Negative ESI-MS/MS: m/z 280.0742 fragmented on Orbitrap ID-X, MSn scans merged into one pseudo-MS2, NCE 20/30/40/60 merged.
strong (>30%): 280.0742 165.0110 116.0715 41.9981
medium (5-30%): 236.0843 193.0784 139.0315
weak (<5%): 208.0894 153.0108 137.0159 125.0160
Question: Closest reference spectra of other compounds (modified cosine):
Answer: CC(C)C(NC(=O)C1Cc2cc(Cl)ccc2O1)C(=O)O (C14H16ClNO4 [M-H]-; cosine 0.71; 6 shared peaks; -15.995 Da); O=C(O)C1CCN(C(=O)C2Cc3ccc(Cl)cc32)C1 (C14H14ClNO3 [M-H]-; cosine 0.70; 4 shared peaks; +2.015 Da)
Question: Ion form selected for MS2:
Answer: [M-H]-
Question: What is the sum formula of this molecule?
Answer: C14H16ClNO3
Question: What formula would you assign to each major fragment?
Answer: 236.0843 C13H15ClNO-; 165.0110 C9H6ClO-; 139.0315 C8H8Cl-; 116.0715 C5H10NO2-; 41.9981 CNO-
Question: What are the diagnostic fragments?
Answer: 41.9981 = cyanate
Question: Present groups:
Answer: carboxylic acid, amide, benzene ring, aryl chloride
Question: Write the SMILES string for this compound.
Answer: CC(C)C(NC(=O)C1Cc2ccc(Cl)cc21)C(=O)O
